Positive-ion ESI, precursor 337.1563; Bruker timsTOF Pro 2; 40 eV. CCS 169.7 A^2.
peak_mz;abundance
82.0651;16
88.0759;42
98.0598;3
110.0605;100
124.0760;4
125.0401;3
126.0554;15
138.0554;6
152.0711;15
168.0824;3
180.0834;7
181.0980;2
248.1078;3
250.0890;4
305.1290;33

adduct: [M+H]+
precursor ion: C17H22FN2O4+
fragments: 305.1290 C16H18FN2O3+, 152.0711 C8H10NO2+, 110.0605 C6H8NO+, 88.0759 C4H10NO+, 82.0651 C5H8N+
neutral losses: CH4O (methanol) to 305.1290
formula: C17H21FN2O4
rdbe: 8
groups: amide; lactam; methoxy; benzene ring; aryl fluoride
smiles: COCCN1CC(C(=O)N2CCOc3c(F)cccc3C2)CC1=O
